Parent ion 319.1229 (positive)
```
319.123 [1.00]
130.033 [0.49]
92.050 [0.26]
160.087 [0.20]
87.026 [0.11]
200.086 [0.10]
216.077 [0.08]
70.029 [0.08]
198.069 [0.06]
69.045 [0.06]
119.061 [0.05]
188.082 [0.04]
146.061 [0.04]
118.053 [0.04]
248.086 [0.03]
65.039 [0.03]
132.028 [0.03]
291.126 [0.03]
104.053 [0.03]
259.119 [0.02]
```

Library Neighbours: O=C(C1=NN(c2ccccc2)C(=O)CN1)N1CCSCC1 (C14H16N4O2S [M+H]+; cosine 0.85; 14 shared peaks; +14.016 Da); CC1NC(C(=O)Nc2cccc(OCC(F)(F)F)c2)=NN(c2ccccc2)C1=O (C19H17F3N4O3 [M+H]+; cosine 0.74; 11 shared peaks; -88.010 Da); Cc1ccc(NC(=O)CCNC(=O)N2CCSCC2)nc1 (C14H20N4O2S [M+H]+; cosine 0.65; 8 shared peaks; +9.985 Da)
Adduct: [M+H]+
Neutral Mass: 318.1150
Formula: C15H18N4O2S
Smiles: CC1NC(C(=O)N2CCSCC2)=NN(c2ccccc2)C1=O
Instrument: Bruker timsTOF Pro 2
Collision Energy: stepped 20/40/60 eV
Ccs: 175.8
